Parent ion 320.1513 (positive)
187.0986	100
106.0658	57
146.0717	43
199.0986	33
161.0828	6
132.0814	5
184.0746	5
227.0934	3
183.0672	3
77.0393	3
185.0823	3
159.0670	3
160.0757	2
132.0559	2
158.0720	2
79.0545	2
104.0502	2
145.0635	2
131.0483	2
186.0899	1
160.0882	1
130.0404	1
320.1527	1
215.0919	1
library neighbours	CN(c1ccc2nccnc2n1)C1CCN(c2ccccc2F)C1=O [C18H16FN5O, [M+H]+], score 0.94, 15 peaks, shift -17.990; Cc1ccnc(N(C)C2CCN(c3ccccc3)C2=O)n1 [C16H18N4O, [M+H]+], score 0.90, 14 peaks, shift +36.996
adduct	[M+H]+
formula	C18H17N5O
precursor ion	C18H18N5O+
fragments	227.0934 C12H11N4O+, 199.0986 C11H11N4+, 187.0986 C10H11N4+, 161.0828 C8H9N4+, 132.0814 C9H10N+, 106.0658 C7H8N+
rdbe	13
smiles	CN(c1ccc2nccnc2n1)C1CCN(c2ccccc2)C1=O
instrument	Bruker timsTOF Pro 2
collision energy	40 eV
ccs	174.9
